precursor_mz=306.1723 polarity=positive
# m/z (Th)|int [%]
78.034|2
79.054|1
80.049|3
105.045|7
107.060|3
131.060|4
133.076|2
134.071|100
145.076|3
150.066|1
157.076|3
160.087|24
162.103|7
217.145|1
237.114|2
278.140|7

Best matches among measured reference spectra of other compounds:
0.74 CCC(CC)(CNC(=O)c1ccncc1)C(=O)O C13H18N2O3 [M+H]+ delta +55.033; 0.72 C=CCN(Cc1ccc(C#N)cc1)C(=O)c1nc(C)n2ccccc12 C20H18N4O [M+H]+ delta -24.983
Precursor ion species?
[M+H]+
Monoisotopic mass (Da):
305.1640
Formula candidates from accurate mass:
C15H28FNS2 (+1.0 ppm), C17H24ClN3 (-2.8 ppm), C18H19N5 (+3.2 ppm), C14H27NO4S (-3.5 ppm), C10H20F5N5 (+3.7 ppm); 9 CHNOPSFCl formulas within 5 ppm
MolecularFormula:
C18H19N5
What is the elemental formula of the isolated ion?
C18H20N5+
Assign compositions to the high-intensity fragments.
278.140 C16H16N5+, 160.087 C9H10N3+, 134.071 C7H8N3+
Resolved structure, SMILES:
c1ccc2c(c1)ncn2C1CN(c2cc(C3CCC3)ncn2)C1
Instrument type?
Orbitrap ID-X
Which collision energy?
60% (normalized)
